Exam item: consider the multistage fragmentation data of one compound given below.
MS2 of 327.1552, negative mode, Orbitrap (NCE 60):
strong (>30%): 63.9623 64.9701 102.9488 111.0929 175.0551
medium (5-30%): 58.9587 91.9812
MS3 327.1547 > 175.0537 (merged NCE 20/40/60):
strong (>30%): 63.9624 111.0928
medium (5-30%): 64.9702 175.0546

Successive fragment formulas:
C16H24FN2O2S- -(C10H13F)-> C6H11N2O2S-
1. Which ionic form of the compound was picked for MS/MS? [M-H]-
2. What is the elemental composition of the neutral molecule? C16H25FN2O2S
3. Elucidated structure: CC(C)N1CCC(CNS(=O)(=O)Cc2ccc(F)cc2)CC1
